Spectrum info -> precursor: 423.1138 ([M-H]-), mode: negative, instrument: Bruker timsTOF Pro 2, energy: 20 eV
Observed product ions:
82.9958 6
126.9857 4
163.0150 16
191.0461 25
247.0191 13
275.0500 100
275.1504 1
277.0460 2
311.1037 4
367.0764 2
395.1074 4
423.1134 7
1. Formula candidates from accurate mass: C21H20N4O4S (+1.3 ppm), C16H27Cl2N4O3P (+3.1 ppm), C16H20F4N4O3S (+4.4 ppm), C15H31Cl2FN2O2S2 (+5.4 ppm); 242 CHNOPSFCl formulas within 10 ppm
2. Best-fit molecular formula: C21H20N4O4S
3. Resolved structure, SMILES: C#CCCC1(CCC(=O)Nc2cc3c(cc2NC(=O)c2cccs2)OCCO3)N=N1
